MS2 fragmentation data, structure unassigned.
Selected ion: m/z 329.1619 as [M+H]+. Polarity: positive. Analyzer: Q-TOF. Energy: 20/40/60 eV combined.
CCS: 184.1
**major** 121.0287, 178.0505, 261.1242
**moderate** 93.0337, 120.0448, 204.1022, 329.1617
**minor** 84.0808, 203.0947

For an [M+H]+ ion, the uncharged species has mass 329.1619 - 1.0073 = 328.1546 Da.
Within 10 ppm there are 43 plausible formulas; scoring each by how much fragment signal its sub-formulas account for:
C14H21FN4O4 -0.2 ppm, 100%
C10H20N10OS +1.2 ppm, 100%
C17H20N4O3 +3.3 ppm, 100%
C12H21ClN8O +5.9 ppm, 100%
C11H21N8O2P +6.4 ppm, 100%
Tie-break: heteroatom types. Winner C17H20N4O3 (+3.3 ppm, RDBE 10); runner-up C14H21FN4O4 needs more element kinds.
Major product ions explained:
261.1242 C14H17N2O3+, loss of C3H4N2
204.1022 C12H14NO2+, loss of C5H7N3O
178.0505 C9H8NO3+, loss of C8H13N3
121.0287 C7H5O2+, loss of C10H16N4O
120.0448 C7H6NO+, loss of C10H15N3O2
93.0337 C6H5O+, loss of C11H16N4O2
Explained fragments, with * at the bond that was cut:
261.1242 *CC1CCCN1C(=O)c1ccc(OCC(N)=O)cc1
178.0505 *C(=O)c1ccc(OCC(N)=O)cc1
121.0287 *Oc1ccc(C(*)=O)cc1
93.0337 *Oc1ccc(*)cc1
ID: NC(=O)COc1ccc(C(=O)N2CCCC2Cn2cccn2)cc1  FORMULA: C17H20N4O3
